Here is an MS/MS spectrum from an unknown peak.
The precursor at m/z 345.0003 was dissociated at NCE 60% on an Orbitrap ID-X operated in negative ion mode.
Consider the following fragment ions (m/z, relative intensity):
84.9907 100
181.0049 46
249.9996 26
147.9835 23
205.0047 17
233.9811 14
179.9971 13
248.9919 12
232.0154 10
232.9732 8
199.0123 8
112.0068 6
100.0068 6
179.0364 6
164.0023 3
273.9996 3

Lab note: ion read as [M-H]-, so M = 345.0003 + 1.0073 = 346.0076 Da.
Mass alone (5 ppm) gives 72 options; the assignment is C12H6ClF3N4O3, error -1.4 ppm, RDBE 10.
Assigned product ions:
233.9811 C8H2ClF3N2O-, loss of C4H3N2O2
232.9732 C8HClF3N2O-, loss of C4H4N2O2
199.0123 C8H2F3N2O-, loss of C4H3ClN2O2
179.0364 C10H3N4-, loss of C2H2ClF3O3
147.9835 C7HClN2-, loss of C5H4F3N2O3
84.9907 CF3O-, loss of C11H5ClN4O2
Substructures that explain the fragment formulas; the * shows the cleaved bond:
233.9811 *c1nc2cc(OC(F)(F)F)c(Cl)cc2[nH]1
232.9732 *c1nc2cc(OC(F)(F)F)c(Cl)cc2[nH]1
199.0123 *c1nc2cc(OC(F)(F)F)c(*)cc2[nH]1
147.9835 *c1nc2cc(*)c(Cl)cc2[nH]1
What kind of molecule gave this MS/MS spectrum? Organoheterocyclic compounds > Benzimidazoles
ID: O=C(O)c1cnn(-c2nc3cc(OC(F)(F)F)c(Cl)cc3[nH]2)c1  FORMULA: C12H6ClF3N4O3
